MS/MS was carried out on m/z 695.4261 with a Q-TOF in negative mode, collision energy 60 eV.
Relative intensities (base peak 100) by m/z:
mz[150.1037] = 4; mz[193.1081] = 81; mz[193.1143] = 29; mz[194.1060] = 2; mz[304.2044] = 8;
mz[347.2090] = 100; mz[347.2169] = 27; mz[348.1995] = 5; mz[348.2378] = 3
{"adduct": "[2M-H]-", "formula": "C18H28N4O3", "fragments": "347.2090 C18H27N4O3-; 304.2044 C17H26N3O2-; 150.1037 C8H12N3-", "groups": "amide, piperidine, pyrazole", "smiles": "CC1CCCC(OCC(=O)N2CCCC(c3cc(C(N)=O)[nH]n3)C2)C1"}
